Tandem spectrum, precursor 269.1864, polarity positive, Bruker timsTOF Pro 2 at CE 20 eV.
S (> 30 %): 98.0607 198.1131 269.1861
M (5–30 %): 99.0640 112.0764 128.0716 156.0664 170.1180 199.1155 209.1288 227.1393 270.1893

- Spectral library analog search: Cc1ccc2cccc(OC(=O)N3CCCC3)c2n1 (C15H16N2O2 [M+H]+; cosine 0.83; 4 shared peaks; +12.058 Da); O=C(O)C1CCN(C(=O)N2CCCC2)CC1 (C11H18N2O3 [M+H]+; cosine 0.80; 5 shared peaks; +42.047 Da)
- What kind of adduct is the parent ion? [M+H]+
- Candidate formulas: C14H24N2O3 (+1.6 ppm), C8H25N6O2P (+5.5 ppm), C14H27ClF2 (+8.2 ppm); 10 CHNOPSFCl formulas within 10 ppm
- Molecular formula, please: C14H24N2O3
- Major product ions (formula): 198.1131 C10H16NO3+; 156.0664 C7H10NO3+; 98.0607 C5H8NO+
- Groups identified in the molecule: ester; urea; piperidine; pyrrolidine
- Proposed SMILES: CC(C)OC(=O)C1CCN(C(=O)N2CCCC2)CC1
